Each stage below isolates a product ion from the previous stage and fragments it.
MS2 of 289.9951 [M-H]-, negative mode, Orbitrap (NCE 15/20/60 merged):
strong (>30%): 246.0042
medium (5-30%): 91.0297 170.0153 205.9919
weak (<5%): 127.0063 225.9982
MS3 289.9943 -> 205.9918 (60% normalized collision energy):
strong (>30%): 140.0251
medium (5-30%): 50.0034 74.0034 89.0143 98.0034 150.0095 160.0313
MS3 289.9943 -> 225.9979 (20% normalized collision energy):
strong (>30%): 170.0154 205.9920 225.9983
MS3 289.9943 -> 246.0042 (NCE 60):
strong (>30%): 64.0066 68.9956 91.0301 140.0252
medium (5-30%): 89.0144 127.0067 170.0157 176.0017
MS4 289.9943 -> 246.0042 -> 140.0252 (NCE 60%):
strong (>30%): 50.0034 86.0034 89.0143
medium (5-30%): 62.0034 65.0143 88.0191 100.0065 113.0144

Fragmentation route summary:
C10H4ClF3N3O2- -(CH2F2O2)-> C9H2ClFN3-
C10H4ClF3N3O2- -(CHFO2)-> C9H3ClF2N3-
C10H4ClF3N3O2- -(CO2)-> C9H4ClF3N3- -(CH2ClF3)-> C8H2N3-
formula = C10H5ClF3N3O2
smiles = O=C(O)c1cnn(-c2ncccc2Cl)c1C(F)(F)F
